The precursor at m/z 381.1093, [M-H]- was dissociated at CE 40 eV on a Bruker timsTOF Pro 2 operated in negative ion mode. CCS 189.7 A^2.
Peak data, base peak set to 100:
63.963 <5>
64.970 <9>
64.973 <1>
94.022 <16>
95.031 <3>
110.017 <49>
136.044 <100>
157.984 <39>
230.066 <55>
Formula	C18H20F2N2O3S
Rdbe	9
Smiles	CCN(CC)S(=O)(=O)c1ccc(F)c(C(=O)NCc2ccc(F)cc2)c1
